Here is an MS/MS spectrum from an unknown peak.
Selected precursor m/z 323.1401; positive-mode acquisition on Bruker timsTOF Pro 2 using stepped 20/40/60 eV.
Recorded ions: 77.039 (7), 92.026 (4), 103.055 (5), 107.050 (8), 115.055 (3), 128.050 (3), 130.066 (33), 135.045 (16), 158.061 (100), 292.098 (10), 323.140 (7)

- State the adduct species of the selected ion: [M+H]+
- Exact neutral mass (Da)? 322.1317
- Identify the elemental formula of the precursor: C19H19N2O3+
- Formula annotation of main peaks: 158.061 C10H8NO+, 135.045 C8H7O2+, 130.066 C9H8N+
- Which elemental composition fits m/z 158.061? C10H8NO+
- Identify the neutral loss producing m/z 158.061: C9H11NO2
- Diagnostic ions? 135.045 = methylenedioxybenzyl or methoxybenzoyl, 77.039 = phenyl
- Which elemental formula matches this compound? C19H18N2O3
- Index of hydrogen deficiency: 12
- Can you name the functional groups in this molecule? amide, methoxy, benzene ring, pyridine
- Best-matching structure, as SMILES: COc1cccc(C(=O)N(C)Cc2cc3ccccc3[nH]c2=O)c1
- Which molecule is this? 3-methoxy-N-methyl-N-[(2-oxo-1,2-dihydroquinolin-3-yl)methyl]benzamide
